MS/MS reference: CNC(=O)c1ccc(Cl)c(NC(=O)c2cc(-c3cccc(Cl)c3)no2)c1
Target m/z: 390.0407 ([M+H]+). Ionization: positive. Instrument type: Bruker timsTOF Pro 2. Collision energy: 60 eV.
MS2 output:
[111.000,99] C6H4Cl+
[123.000,32] C7H4Cl+
[123.995,27] C6H3ClN+
[150.011,100] C8H5ClN+
[178.006,57] C9H5ClNO+
[204.068,31]
CCS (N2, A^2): 202.0
